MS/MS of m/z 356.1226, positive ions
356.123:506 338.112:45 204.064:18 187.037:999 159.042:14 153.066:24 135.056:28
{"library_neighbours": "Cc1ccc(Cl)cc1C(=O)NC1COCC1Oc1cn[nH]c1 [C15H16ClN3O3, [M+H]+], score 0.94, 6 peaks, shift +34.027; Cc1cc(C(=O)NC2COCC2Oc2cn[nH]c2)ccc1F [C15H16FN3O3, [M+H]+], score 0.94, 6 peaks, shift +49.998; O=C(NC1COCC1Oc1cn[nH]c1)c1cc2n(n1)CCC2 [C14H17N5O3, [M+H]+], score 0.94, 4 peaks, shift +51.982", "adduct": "[M+H]+", "formula": "C16H16F3N3O3", "groups": "amide; benzene ring; pyrazole; trifluoromethyl", "smiles": "Cc1cc(C(F)(F)F)ccc1C(=O)NC1COCC1Oc1cn[nH]c1", "name": "2-methyl-N-[(3S,4S)-4-(1H-pyrazol-4-yloxy)oxolan-3-yl]-4-(trifluoromethyl)benzamide", "instrument": "Bruker timsTOF Pro 2", "collision_energy": "20 eV", "ccs": "178.5"}
